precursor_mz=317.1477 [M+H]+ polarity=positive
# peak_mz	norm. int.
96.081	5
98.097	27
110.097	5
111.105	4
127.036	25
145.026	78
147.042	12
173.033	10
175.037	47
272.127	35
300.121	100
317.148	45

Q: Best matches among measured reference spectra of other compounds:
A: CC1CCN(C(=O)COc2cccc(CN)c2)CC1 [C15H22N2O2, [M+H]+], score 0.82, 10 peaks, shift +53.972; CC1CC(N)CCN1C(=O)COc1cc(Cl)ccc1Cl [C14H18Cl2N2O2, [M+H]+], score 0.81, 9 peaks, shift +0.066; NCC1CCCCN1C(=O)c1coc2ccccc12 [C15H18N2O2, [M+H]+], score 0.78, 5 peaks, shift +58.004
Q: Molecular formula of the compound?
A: C15H19F3N2O2
Q: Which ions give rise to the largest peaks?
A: 300.121 C15H17F3NO2+; 175.037 C8H6F3O+; 145.026 C7H4F3+
Q: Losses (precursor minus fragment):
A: H3N (ammonia) to 300.121
Q: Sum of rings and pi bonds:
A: 6
Q: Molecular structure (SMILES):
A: CC1CC(N)CCN1C(=O)COc1cccc(C(F)(F)F)c1
Q: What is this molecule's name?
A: 1-(4-amino-2-methylpiperidin-1-yl)-2-[3-(trifluoromethyl)phenoxy]ethan-1-one
Q: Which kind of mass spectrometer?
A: Bruker timsTOF Pro 2
Q: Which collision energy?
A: 20/40/60 eV combined
Q: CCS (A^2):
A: 166.8
